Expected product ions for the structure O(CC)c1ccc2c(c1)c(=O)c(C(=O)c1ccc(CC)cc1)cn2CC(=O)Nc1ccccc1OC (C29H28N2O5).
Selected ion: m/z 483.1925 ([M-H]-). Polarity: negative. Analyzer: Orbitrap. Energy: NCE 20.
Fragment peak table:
mass = np.array([305.1049, 320.1283, 334.1443, 360.1232, 483.1925])
I = np.array([0.10, 0.22, 1.00, 0.05, 0.90])
label = ["C19H15NO3-", "C20H18NO3-", "C21H20NO3-", "C22H18NO4-", "C29H27N2O5-"]
